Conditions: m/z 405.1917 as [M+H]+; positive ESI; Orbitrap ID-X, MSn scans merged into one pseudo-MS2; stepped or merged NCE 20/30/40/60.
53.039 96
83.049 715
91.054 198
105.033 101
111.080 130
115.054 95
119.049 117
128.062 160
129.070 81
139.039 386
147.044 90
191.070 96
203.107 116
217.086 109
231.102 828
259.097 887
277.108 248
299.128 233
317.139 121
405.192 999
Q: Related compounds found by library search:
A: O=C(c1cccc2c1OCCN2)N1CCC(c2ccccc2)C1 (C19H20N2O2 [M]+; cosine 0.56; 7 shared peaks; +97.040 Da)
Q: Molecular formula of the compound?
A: C22H28O7
Q: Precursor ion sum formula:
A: C22H29O7+
Q: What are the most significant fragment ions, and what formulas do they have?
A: 277.108 C15H17O5+, 259.097 C15H15O4+, 231.102 C14H15O3+, 139.039 C7H7O3+, 83.049 C5H7O+
Q: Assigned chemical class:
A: Organoheterocyclic compounds > Furofurans
Q: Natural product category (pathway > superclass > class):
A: Polyketides / Linear polyketides / Linear polyenes
Q: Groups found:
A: alcohol; methoxy
Q: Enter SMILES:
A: COc1cc(=O)oc(C=CC=CC=CC2OC3OC(C)C(C)(O)C3(C)C2O)c1C
Q: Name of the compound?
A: Asteltoxin C
Q: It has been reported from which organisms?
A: Pochonia bulbillosa
